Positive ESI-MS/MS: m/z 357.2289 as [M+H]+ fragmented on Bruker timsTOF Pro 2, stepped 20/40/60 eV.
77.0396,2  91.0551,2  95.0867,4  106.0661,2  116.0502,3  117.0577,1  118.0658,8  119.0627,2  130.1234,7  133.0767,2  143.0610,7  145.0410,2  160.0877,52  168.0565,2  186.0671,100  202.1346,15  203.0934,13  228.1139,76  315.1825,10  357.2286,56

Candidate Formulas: C11H30FN8O2P (+0.8 ppm), C20H28N4O2 (+1.1 ppm), C15H31F3N4S (-1.5 ppm); 34 CHNOPSFCl formulas within 10 ppm
Formula: C20H28N4O2
Name: 3-[3-phenyl-1-(propan-2-yl)-1H-pyrazol-5-yl]-1-[(1s,4s)-4-(hydroxymethyl)cyclohexyl]urea
Smiles: CC(C)n1nc(-c2ccccc2)cc1NC(=O)NC1CCC(CO)CC1
